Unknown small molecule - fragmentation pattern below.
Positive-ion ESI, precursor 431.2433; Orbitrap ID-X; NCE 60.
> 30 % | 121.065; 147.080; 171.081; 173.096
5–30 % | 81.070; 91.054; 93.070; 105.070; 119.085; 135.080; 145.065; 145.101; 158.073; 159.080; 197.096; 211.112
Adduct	[M+H]+
Precursor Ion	C25H35O6+
Fragments	211.112 C15H15O+; 173.096 C12H13O+; 171.081 C12H11O+; 158.073 C11H10O+; 147.080 C10H11O+; 121.065 C8H9O+; 119.085 C9H11+; 91.054 C7H7+
Formula	C25H34O6
Rdbe	9
Class	Lipids and lipid-like molecules > Steroids and steroid derivatives > Hydroxysteroids
Groups	ketone; alcohol; steroid-type tetracycle
Smiles	CCCC1OC2CC3C4CCC5=CC(=O)C=CC5(C)C4C(O)CC3(C)C2(C(=O)CO)O1
Name	budesonide
